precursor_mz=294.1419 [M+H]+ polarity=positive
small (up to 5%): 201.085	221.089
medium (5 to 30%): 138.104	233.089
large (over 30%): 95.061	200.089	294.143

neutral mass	293.1340
formula	C15H17F2N3O
fragments	233.089 C13H11F2N2+; 200.089 C10H12F2NO+; 95.061 C5H7N2+
smiles	C1COC(c2ccc(F)c(F)c2)CN1Cc1n[nH]cc1C
instrument	Bruker timsTOF Pro 2
collision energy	20 eV
ccs	168.3
